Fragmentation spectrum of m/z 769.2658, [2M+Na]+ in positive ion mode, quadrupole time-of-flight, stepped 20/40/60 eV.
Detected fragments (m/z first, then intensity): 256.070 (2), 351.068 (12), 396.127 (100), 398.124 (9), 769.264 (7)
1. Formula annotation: C18H20FN5OS
